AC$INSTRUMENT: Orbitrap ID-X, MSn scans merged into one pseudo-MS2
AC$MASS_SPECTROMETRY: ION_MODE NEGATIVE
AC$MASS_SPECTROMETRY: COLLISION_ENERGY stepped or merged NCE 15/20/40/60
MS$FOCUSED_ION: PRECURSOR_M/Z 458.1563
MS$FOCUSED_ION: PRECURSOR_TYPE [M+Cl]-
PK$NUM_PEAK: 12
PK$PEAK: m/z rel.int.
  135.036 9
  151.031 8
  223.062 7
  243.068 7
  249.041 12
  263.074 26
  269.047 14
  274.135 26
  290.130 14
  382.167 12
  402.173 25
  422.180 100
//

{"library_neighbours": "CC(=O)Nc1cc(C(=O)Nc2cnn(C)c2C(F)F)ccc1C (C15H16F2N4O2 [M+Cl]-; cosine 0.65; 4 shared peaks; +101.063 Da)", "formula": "C20H24F3N5O2", "fragments": "422.180 C20H23F3N5O2-; 402.173 C20H22F2N5O2-; 382.167 C20H21FN5O2-", "smiles": "CC1CCCCN1CC(=O)Nc1ccc(F)c(NC(=O)c2cnn(C)c2C(F)F)c1"}
